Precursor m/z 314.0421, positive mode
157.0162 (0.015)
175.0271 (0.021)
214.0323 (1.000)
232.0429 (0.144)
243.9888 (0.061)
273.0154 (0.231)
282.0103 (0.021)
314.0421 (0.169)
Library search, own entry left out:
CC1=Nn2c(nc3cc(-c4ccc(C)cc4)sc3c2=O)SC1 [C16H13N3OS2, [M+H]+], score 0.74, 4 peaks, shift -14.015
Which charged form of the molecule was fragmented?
[M+H]+
Formula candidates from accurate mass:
C10H14F2NO4PS (-0.3 ppm), C12H12NO7P (-1.0 ppm), C15H11N3OS2 (+1.5 ppm), C12H12FN3O2S2 (-2.2 ppm), C20H8FNS (-4.2 ppm); 40 CHNOPSFCl formulas within 5 ppm
What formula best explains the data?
C15H11N3OS2
Structural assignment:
CC1=Nn2c(nc3scc(-c4ccccc4)c3c2=O)SC1
Which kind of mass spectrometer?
Orbitrap ID-X
CE:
NCE 30%
